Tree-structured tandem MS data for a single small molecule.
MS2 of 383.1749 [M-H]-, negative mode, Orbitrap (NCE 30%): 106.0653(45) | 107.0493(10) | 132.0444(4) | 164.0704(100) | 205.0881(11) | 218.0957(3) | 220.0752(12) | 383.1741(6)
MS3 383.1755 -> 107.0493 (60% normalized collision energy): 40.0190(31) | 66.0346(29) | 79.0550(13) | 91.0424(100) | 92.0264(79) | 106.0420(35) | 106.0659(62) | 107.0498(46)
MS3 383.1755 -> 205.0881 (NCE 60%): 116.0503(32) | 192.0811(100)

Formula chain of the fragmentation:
C25H23N2O2- -(C18H16N2O)-> C7H7O-
C25H23N2O2- -(C10H12NO2)-> C15H11N-
Formula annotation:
C25H24N2O2
Structure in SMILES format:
Cc1cccc(OCC(=O)NCC(c2ccccc2)c2c[nH]c3ccccc23)c1
